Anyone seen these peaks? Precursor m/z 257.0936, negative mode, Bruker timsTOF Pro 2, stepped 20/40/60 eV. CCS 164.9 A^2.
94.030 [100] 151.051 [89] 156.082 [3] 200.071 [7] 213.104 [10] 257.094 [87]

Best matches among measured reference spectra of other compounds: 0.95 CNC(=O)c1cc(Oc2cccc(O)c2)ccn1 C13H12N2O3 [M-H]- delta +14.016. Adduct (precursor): [M-H]-. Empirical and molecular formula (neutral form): C14H14N2O3. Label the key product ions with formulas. 213.104 C13H13N2O-, 200.071 C12H10NO2-, 151.051 C7H7N2O2-, 94.030 C5H4NO-. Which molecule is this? 4-(3-hydroxy-2-methylphenoxy)-N-methylpyridine-2-carboxamide. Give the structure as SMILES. c1(O)cccc(Oc2ccnc(C(=O)NC)c2)c1C.
